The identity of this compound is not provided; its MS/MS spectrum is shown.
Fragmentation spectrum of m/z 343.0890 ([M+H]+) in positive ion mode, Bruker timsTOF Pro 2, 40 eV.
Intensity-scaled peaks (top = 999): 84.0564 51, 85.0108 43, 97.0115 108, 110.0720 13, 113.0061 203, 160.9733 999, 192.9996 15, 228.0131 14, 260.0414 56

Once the [M+H]+ adduct is accounted for, M = 343.0890 - 1.0073 = 342.0817 Da.
Exam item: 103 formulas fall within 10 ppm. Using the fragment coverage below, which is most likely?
C13H18N4O3S2 -0.9 ppm, 100%
C8H19ClN8OS2 +1.6 ppm, 100%
C12H22O7S2 +3.0 ppm, 100%
Equally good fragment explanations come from C13H18N4O3S2 and C12H22O7S2. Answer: C13H18N4O3S2, with -0.9 ppm error and RDBE 7.
Which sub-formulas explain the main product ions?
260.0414 C10H14NO3S2+, loss of C3H5N3
160.9733 C5H5O2S2+, loss of C8H14N4O
97.0115 C5H5S+, loss of C8H14N4O3S
85.0108 C4H5S+, loss of C9H14N4O3S
84.0564 C3H6N3+, loss of C10H13NO3S2
Fragment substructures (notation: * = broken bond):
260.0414 *C1CC(OC)CN1S(=O)(=O)c1ccc(C)s1
160.9733 *S(=O)(=O)c1ccc(C)s1
97.0115 *c1ccc(C)s1
85.0108 *c1ccc(*)s1
Structure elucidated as COC1CC(c2nncn2C)N(S(=O)(=O)c2ccc(C)s2)C1; its formula is C13H18N4O3S2.
